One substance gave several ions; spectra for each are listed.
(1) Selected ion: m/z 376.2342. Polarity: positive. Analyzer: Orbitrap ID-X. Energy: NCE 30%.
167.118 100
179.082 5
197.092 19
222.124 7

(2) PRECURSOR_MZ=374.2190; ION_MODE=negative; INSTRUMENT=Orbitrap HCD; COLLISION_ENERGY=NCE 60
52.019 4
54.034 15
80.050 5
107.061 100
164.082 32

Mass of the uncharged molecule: 375.2269 from 376.2342 as [M+H]+; 375.2263 from 374.2190 as [M-H]-.
Formula: C19H29N5O3
Fragments: from the [M-H]- precursor, 164.082 C8H10N3O-, 107.061 C6H7N2-, 80.050 C5H6N-, 54.034 C3H4N-, 52.019 C3H2N-
Smiles: COCCn1nc(C)c(CN(C)C(=O)c2n[nH]c3c2CC(C)OC3C)c1C
